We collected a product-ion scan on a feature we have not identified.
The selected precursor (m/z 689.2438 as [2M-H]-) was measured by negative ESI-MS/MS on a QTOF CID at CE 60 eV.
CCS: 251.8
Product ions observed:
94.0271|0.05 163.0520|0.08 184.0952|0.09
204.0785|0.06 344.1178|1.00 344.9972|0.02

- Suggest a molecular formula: C18H20ClN3O2
- Identify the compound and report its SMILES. CC(c1ccc(Cl)cc1)N1CCN(C(=O)c2cccc(=O)[nH]2)CC1
